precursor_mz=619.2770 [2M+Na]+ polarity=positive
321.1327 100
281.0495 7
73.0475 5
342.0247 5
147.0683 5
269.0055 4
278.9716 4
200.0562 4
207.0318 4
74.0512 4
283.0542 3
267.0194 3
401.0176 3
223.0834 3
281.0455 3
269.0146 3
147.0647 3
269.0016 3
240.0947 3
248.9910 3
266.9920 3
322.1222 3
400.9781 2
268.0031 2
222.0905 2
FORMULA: C16H18N4O2
FRAGMENTS: 321.1327 C16H18N4NaO2+; 147.0683 C7H7N4+
SMILES: Cn1cnnc1C1CN(Cc2cc3ccccc3o2)CCO1
INSTRUMENT: Bruker timsTOF Pro 2
COLLISION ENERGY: 60 eV
CCS: 229.4
